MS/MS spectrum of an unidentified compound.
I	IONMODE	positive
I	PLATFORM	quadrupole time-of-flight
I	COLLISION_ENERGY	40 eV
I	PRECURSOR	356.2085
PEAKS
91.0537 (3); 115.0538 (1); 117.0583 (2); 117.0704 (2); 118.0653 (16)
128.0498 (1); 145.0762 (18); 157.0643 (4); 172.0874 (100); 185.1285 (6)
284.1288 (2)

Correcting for [M+H]+, the parent compound comes out at 356.2085 - 1.0073 = 355.2012 Da.
Of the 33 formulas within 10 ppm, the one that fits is C19H25N5O2 (+1.1 ppm, RDBE 10).
Fragment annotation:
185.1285 C9H17N2O2+, loss of C10H9N3
172.0874 C10H10N3+, loss of C9H16N2O2
157.0643 C11H9O+, loss of C8H17N5O
145.0762 C9H9N2+, loss of C10H17N3O2
118.0653 C8H8N+, loss of C11H18N4O2
Fragment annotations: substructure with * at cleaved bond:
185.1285 *NCC(O)CC1(C#N)CCOCC1
172.0874 *C(C)c1ccc(-n2cncn2)cc1
118.0653 *NC(C)c1ccc(*)cc1
The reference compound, O1CCC(C#N)(CC(O)CNC(C)c2ccc(-n3cncn3)cc2)CC1, has the formula C19H25N5O2.
